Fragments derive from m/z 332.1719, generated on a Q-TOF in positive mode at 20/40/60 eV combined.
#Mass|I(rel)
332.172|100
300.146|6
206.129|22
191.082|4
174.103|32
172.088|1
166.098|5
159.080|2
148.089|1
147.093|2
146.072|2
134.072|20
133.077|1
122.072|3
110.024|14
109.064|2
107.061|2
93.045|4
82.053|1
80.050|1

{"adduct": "[M+H]+", "formula": "C16H21N5O3", "fragments": "300.146 C15H18N5O2+, 206.129 C11H16N3O+, 174.103 C10H12N3+, 134.072 C7H8N3+, 110.024 C5H4NO2+", "smiles": "COC1CC(CNC(=O)c2coc(C)n2)N(c2cc(C)ncn2)C1"}
